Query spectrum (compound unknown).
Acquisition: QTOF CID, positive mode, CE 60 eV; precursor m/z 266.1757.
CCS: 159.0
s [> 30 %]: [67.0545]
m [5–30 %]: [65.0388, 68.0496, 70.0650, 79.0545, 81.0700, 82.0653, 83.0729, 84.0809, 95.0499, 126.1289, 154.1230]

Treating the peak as [M+H]+ leaves a neutral of 266.1757 - 1.0073 = 265.1684 Da.
Accurate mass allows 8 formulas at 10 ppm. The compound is C15H23NO3 (+2.4 ppm, 5 rings plus double bonds).
Subformula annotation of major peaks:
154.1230 C9H16NO+, loss of C6H8O2
126.1289 C8H16N+, loss of C7H8O3
84.0809 C5H10N+, loss of C10H14O3; tetrahydropyridinium (piperidine type)
83.0729 C5H9N+, loss of C10H15O3
82.0653 C5H8N+, loss of C10H16O3
81.0700 C6H9+, loss of C9H15NO3
68.0496 C4H6N+, loss of C11H18O3
67.0545 C5H7+, loss of C10H17NO3
65.0388 C5H5+, loss of C10H19NO3
Structural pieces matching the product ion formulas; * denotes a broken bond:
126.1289 *N1CCCC(C(*)(C)C)C1
84.0809 *C1CCCN(*)C1
83.0729 *C1CCCN(*)C1
82.0653 *C1CCCN(*)C1
ID: CC(C)(C(=O)O)C1CCCN(C(=O)C2CC=CC2)C1  FORMULA: C15H23NO3
